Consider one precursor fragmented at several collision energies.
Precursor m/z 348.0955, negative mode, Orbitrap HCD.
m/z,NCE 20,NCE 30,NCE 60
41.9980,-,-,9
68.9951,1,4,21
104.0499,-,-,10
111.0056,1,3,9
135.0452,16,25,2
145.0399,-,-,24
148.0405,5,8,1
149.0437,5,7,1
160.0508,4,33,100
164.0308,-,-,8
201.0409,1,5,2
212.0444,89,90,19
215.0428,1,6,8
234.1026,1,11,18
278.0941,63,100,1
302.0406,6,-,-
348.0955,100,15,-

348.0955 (C17H13F3N3O2-) rules the low-energy spectrum, and 160.0508 (C8H6N3O-) rules the high-energy one.
{"adduct": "[M-H]-", "fragments": "278.0941 C16H12N3O2-, 234.1026 C15H12N3-, 212.0444 C9H5F3N3-, 160.0508 C8H6N3O-, 145.0399 C8H5N2O-, 68.9951 CF3-", "formula": "C17H14F3N3O2", "smiles": "Cc1cccc(C(=O)N2N=C(c3ccncc3)CC2(O)C(F)(F)F)c1"}
